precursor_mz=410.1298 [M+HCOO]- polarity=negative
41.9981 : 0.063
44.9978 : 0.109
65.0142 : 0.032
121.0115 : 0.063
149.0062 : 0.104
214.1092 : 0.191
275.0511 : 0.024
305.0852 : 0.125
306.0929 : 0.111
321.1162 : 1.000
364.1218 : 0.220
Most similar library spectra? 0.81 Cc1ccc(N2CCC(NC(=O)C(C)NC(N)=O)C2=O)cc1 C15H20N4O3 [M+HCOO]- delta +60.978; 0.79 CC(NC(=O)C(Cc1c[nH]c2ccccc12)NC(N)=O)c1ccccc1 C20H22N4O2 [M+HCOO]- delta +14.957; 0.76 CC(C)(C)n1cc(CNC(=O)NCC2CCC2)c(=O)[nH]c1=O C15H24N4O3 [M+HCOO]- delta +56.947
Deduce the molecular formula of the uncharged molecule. C19H19N5OS
Major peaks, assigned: 305.0852 C17H13N4S-, 149.0062 C8H5OS-, 121.0115 C7H5S-, 41.9981 CNO-
Can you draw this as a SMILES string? CCc1c(C#N)c(SC(C(N)=O)c2ccccc2)nc(N(C)C)c1C#N
Instrument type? Orbitrap ID-X, MSn scans merged into one pseudo-MS2
CE: merged NCE 15/20/40/60
